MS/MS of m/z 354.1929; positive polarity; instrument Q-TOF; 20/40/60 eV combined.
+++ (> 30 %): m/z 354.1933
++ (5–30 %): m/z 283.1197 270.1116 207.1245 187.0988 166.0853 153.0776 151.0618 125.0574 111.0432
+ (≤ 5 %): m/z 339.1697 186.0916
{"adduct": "[M+H]+", "neutral_mass": "353.1852", "candidate_formulas": "C11H25ClFN9O (+0.5 ppm), C19H23N5O2 (+1.3 ppm), C11H27N7O4S (+3.1 ppm), C17H28N3O3P (-3.4 ppm); 34 CHNOPSFCl formulas within 10 ppm", "formula": "C19H23N5O2", "smiles": "COc1ccc2[nH]cc(C3CCN(c4ncnc(N)c4OC)CC3)c2c1"}
